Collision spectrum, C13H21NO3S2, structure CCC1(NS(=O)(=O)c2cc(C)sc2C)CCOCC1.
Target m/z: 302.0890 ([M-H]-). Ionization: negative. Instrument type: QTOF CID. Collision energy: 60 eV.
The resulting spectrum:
(63.961; 13) | (70.067; 17) | (77.966; 7) | (78.975; 4) | (79.957; 6) | (79.981; 15) | (85.013; 7) | (109.012; 5) | (109.019; 11) | (110.019; 100) | (111.027; 93) | (128.108; 4) | (162.025; 6) | (165.063; 6) | (190.002; 5) | (302.090; 3)
Ion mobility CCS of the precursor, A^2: 166.5
